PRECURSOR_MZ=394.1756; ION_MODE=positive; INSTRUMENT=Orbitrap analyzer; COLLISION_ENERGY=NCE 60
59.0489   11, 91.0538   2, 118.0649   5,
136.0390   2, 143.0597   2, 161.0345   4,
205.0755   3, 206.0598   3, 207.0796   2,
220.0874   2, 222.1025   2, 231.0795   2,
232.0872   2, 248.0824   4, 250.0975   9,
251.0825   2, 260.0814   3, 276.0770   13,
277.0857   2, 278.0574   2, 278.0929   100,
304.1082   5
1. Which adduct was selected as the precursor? [M+H]+
2. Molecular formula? C22H23N3O4
3. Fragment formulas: 304.1082 C18H14N3O2+, 278.0929 C16H12N3O2+, 276.0770 C16H10N3O2+, 250.0975 C15H12N3O+, 59.0489 C3H7O+
4. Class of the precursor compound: Benzodiazines
5. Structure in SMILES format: c1(Nc2ncnc3cc(OCCOC)c(OCCOC)cc23)cccc(C#C)c1
6. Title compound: Erlotinib
